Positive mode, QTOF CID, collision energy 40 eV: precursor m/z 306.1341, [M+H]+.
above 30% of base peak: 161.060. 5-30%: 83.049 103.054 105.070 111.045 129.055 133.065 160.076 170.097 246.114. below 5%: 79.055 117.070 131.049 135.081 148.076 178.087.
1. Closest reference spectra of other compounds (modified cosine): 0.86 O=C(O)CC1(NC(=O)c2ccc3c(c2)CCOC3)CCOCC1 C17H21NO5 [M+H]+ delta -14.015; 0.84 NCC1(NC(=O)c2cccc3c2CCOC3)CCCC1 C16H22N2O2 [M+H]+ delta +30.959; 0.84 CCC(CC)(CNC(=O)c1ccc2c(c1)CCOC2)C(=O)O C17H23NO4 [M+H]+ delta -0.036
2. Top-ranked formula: C16H19NO5
3. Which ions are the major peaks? 161.060 C10H9O2+; 133.065 C9H9O+; 129.055 C6H9O3+; 105.070 C8H9+; 103.054 C8H7+
4. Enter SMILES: O=C(O)CC1(NC(=O)c2ccc3c(c2)CCOC3)CCOC1
